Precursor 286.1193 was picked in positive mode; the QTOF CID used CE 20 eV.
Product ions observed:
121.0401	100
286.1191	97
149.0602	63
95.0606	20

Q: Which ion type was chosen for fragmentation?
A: [M+H]+
Q: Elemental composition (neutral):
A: C15H15N3O3
Q: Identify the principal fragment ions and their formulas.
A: 149.0602 C9H9O2+; 121.0401 C6H5N2O+; 95.0606 C5H7N2+
Q: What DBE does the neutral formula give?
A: 10
Q: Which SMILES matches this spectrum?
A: N(Cc1ccc2c(c1)OCCO2)C(=O)Nc1cccnc1
